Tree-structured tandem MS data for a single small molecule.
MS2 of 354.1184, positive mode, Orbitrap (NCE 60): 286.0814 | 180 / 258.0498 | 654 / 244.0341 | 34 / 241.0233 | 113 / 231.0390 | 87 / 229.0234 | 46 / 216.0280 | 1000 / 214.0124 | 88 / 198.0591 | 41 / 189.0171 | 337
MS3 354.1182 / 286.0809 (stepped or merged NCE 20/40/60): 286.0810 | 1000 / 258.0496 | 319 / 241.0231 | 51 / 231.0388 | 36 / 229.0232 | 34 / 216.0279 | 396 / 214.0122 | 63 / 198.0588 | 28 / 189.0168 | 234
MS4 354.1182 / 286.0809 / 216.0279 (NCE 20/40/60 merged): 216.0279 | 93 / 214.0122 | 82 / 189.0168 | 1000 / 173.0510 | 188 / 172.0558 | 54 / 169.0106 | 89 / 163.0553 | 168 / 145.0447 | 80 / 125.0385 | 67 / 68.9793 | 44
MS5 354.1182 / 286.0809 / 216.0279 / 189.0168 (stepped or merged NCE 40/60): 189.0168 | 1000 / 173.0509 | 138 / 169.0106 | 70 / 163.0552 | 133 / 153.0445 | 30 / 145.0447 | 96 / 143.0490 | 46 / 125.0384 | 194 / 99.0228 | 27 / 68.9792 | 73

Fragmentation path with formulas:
C18H17FN5S+, minus C3H4N2 gives C15H13FN3S+
{"adduct": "[M+H]+", "formula": "C18H16FN5S", "smiles": "Fc1ccc(-c2csc3ncnc(NCCCn4ccnc4)c23)cc1"}
